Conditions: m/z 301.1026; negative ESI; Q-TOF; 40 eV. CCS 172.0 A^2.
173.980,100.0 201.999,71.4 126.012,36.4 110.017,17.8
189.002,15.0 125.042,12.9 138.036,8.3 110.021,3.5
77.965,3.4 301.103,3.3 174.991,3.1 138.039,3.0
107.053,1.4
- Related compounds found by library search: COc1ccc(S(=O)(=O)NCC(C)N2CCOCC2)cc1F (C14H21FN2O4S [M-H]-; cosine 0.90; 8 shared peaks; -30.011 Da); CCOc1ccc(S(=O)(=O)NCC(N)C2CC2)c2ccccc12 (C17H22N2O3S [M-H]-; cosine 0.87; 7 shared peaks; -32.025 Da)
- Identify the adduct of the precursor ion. [M-H]-
- Possible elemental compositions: C13H19FN2O3S (-0.5 ppm), C12H24ClFO3S (-6.6 ppm), C13H16F2N2O4 (+6.8 ppm), C9H21ClFN4O2P (+8.0 ppm), C8H17ClF2N6O2 (+9.7 ppm); 48 CHNOPSFCl formulas within 10 ppm
- State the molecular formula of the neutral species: C13H19FN2O3S
- The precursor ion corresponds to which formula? C13H18FN2O3S-
- Identify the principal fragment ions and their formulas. 201.999 C7H5FNO3S-, 189.002 C7H6FO3S-, 110.017 C6H3FO-, 77.965 NO2S-
- What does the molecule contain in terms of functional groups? methoxy, secondary amine, sulfonamide, benzene ring, piperidine, aryl fluoride
- Give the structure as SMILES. COc1ccc(S(=O)(=O)NCC2CCCCN2)cc1F
